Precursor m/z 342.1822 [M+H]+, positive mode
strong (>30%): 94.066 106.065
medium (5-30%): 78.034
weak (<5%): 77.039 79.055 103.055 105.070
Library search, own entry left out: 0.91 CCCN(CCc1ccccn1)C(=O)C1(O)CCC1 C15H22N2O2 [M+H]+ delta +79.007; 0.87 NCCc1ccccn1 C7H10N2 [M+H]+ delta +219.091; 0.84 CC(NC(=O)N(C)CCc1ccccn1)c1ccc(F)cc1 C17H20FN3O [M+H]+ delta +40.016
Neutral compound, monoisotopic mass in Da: 341.1739
Composition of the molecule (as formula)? C19H23N3O3
Which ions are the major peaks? 106.065 C7H8N+; 103.055 C8H7+; 94.066 C6H8N+; 78.034 C5H4N+
What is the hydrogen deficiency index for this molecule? 10
Annotated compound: 3-(8-methoxy-3,4-dihydro-2H-1-benzopyran-3-yl)-1-methyl-1-[2-(pyridin-2-yl)ethyl]urea
2D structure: COc1cccc2c1OCC(NC(=O)N(C)CCc1ccccn1)C2
Which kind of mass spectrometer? Bruker timsTOF Pro 2
Collision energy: 60 eV
Collision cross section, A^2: 184.4
